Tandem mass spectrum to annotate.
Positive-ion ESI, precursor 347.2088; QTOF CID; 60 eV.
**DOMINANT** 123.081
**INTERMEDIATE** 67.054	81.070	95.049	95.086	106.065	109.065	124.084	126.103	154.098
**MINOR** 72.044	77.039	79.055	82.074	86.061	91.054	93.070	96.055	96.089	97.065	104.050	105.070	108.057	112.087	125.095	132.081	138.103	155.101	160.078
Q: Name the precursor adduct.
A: [M+H]+
Q: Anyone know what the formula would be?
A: C18H26N4O3
Q: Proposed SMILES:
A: CCCc1n[nH]c(C2CN(C(=O)C(C)c3cc(C)oc3C)CCO2)n1
